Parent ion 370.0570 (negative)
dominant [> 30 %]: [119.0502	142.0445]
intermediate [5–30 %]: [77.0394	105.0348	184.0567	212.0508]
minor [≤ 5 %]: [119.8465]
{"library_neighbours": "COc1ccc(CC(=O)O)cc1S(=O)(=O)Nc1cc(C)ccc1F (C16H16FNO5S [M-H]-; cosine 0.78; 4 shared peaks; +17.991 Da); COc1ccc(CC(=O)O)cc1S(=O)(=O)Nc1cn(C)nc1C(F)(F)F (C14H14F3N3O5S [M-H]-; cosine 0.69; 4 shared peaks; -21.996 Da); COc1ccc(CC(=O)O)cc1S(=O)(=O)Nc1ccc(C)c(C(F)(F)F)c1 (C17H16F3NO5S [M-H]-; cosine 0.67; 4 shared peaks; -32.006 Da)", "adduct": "[M-H]-", "neutral_mass": "371.0639", "formula": "C16H15F2NO5S", "groups": "carboxylic acid; methoxy; aniline nitrogen; sulfonamide; benzene ring; aryl fluoride", "smiles": "COc1ccc(CC(=O)O)cc1S(=O)(=O)N(C)c1ccc(F)c(F)c1", "name": "2-{3-[(3,4-difluorophenyl)(methyl)sulfamoyl]-4-methoxyphenyl}acetic acid", "instrument": "Bruker timsTOF Pro 2", "collision_energy": "60 eV", "ccs": "183.8"}
